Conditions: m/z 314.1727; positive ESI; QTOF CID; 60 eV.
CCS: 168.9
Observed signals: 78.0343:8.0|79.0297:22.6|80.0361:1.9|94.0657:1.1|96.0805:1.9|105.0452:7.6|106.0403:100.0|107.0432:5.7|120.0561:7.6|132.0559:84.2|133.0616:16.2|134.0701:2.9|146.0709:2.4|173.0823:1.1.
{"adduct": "[M+H]+", "formula": "C15H19N7O", "smiles": "OC1(Cn2ccnn2)CCCN(Cc2cn3cccnc3n2)C1", "name": "1-({imidazo[1,2-a]pyrimidin-2-yl}methyl)-3-[(1H-1,2,3-triazol-1-yl)methyl]piperidin-3-ol"}
